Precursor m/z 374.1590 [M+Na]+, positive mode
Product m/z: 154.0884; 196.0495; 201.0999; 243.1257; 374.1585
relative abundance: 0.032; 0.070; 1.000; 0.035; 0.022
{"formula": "C19H21N5O2", "rdbe": "12", "smiles": "CNC(=O)c1ccc(CN(C)Cc2c(O)nnn2-c2ccccc2)cc1", "instrument": "Bruker timsTOF Pro 2", "collision_energy": "20 eV", "ccs": "256.4"}
